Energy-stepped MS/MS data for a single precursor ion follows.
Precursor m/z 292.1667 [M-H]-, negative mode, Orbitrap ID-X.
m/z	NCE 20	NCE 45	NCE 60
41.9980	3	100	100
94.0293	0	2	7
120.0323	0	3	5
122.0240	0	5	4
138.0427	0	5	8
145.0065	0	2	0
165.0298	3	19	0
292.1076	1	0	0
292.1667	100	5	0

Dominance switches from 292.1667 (C15H22N3O3-) to 41.9980 (CNO-) across the collision energy range.
Fragments: 165.0298 C7H5N2O3-, 41.9980 CNO-
Formula: C15H23N3O3
Smiles: Cc1[nH]c(=O)[nH]c(=O)c1CC(=O)N1CC(C)CCCC1C
